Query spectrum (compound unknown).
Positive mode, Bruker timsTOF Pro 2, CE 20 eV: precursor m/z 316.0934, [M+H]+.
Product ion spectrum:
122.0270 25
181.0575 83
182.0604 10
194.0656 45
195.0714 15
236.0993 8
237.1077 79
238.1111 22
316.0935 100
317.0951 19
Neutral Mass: 315.0853
Formula: C13H15F2N3O2S
Rdbe: 7
Groups: aniline nitrogen; nitrile; sulfonamide; benzene ring; piperazine; aryl fluoride
Smiles: CC1CN(c2c(F)cc(C#N)cc2F)CCN1S(C)(=O)=O
